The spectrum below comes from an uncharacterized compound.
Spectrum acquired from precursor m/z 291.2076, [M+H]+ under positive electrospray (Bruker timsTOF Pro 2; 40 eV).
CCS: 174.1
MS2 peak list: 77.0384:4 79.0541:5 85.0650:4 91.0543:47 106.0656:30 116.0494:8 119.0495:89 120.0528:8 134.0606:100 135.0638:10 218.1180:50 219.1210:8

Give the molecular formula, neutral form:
C17H26N2O2
Title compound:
N-(butan-2-yl)-3-[(3-methylbutanamido)methyl]benzamide
What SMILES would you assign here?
CCC(C)NC(=O)c1cccc(CNC(=O)CC(C)C)c1
